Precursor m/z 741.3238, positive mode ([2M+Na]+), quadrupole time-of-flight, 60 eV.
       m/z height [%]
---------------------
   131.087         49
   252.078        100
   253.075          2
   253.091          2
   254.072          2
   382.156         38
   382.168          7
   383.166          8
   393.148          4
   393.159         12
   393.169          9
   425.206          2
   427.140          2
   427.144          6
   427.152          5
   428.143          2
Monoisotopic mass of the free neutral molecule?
359.1667
Determine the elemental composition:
C19H25N3O2S
Major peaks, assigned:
131.087 C10H11+
Which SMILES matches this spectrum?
Cc1ccc2c(c1)CCC2NS(=O)(=O)c1cnn(C2CCCCC2)c1
